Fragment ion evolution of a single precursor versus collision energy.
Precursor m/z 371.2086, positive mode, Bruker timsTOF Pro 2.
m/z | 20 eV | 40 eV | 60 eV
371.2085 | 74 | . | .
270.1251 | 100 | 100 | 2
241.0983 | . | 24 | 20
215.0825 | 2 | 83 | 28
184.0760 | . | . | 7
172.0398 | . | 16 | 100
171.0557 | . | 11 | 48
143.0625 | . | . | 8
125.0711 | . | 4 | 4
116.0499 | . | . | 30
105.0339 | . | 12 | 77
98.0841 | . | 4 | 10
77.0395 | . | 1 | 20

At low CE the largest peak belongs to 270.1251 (C15H16N3O2+); by high CE, 172.0398 (C10H6NO2+) is largest.
1. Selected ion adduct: [M+H]+
2. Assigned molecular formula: C20H26N4O3
3. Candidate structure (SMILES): CCN(CC)C(=O)CN1CCN(C(=O)c2cc(-c3ccccc3)on2)CC1
